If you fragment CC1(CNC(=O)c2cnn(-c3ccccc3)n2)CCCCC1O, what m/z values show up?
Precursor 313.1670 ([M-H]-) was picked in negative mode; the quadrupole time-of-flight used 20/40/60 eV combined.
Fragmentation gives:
m/z 92.051 intensiteit 485 (C6H6N-),
m/z 111.081 intensiteit 75 (C7H11O-),
m/z 117.046 intensiteit 384,
m/z 144.057 intensiteit 387 (C8H6N3-),
m/z 168.103 intensiteit 98 (C9H14NO2-),
m/z 313.168 intensiteit 1000 (C17H21N4O2-)
